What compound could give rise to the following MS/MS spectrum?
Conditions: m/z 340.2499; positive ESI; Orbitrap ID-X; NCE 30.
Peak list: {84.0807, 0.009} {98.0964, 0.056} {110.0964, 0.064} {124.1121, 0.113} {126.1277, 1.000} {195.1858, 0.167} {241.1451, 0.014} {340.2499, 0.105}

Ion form [M+H]+; neutral M computed as 340.2499 - 1.0073 = 339.2426.
Only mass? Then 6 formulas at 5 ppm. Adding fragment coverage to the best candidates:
C20H29N5 +1.0 ppm, 100%
C17H30FN5O -2.4 ppm, 99%
C12H33N7O2S +2.9 ppm, 75%
C19H34ClN3 -4.4 ppm, 99%
C19H33NO4 +4.9 ppm, 87%
m/z 241.1451 fits C14H17N4+ from C20H29N5 but has no sub-formula in C19H34ClN3.
Best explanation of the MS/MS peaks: C20H29N5 (+1.0 ppm, RDBE 9).
Can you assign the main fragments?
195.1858 C12H23N2+, loss of C8H7N3
126.1277 C8H16N+, loss of C12H14N4
124.1121 C8H14N+, loss of C12H16N4
110.0964 C7H12N+, loss of C13H18N4
98.0964 C6H12N+, loss of C14H18N4
Possible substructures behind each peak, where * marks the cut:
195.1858 *C1CCCN1C1CCN(CCC)CC1
126.1277 *C1CCN(CCC)CC1
124.1121 *C1CCN(CCC)CC1
110.0964 *CCN1CCC(*)CC1
Confirmed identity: 4-[2-(5-PHENYL-4H-1,2,4-TRIAZOL-3-YL)PYRROLIDIN-1-YL]-1-PROPYLPIPERIDINE, C20H29N5, C1CC(c2nc(-c3ccccc3)n[nH]2)N(C2CCN(CCC)CC2)C1
